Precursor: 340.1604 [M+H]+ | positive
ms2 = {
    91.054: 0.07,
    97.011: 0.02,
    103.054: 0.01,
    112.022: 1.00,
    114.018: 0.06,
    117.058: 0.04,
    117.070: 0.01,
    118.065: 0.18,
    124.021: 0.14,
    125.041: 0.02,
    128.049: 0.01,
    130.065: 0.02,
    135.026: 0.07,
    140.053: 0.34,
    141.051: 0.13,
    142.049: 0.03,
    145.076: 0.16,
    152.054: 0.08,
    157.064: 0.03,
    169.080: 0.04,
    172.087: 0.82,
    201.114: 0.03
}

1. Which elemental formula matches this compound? C18H21N5S
2. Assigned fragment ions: 172.087 C10H10N3+; 140.053 C7H10NS+; 112.022 C5H6NS+
3. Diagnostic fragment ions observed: 91.054 = benzyl/tropylium
4. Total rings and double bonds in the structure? 11
5. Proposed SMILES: CC(NCc1cnc(C2CCC2)s1)c1ccc(-n2cncn2)cc1
6. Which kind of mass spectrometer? Bruker timsTOF Pro 2
7. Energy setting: 40 eV
8. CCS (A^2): 172.9
